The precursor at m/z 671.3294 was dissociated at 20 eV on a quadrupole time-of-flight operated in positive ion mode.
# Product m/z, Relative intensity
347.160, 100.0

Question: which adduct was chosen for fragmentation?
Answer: [2M+Na]+
Question: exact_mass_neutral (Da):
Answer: 324.1699
Question: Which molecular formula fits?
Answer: C17H20N6O
Question: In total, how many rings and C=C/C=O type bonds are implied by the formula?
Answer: 11
